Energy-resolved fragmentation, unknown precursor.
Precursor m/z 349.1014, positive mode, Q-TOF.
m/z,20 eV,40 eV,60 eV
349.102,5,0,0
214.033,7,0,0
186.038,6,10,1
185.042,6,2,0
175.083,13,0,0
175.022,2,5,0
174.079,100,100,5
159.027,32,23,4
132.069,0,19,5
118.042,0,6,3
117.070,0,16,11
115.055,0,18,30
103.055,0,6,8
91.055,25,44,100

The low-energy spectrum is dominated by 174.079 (C10H10N2O+), the high-energy spectrum by 91.055 (C7H7+).
adduct	[M+H]+
fragments	174.079 C10H10N2O+, 159.027 C10H7S+, 132.069 C8H8N2+, 91.055 C7H7+
formula	C20H16N2O2S
smiles	O=S(Cc1nnc(Cc2ccccc2)o1)c1ccc2ccccc2c1
